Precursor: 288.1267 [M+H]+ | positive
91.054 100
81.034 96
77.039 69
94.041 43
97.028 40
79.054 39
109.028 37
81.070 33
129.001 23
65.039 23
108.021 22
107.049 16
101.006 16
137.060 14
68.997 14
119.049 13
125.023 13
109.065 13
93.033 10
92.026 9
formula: C13H21NO4S
precursor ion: C13H22NO4S+
diagnostic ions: 77.039 = phenyl
smiles: CCOc1ccc(OCC)cc1S(=O)(=O)NC(C)C
name: 2,5-diethoxy-N-(propan-2-yl)benzene-1-sulfonamide
instrument: Bruker timsTOF Pro 2
collision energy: 60 eV
ccs: 162.8
